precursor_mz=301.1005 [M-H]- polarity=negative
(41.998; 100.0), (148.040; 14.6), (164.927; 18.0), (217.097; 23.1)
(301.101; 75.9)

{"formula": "C16H18N2O2S", "diagnostic_ions": "41.998 = cyanate", "smiles": "CCc1ccc(C(=O)NCCNC(=O)c2cccs2)cc1", "instrument": "Orbitrap ID-X", "collision_energy": "20% (normalized)"}
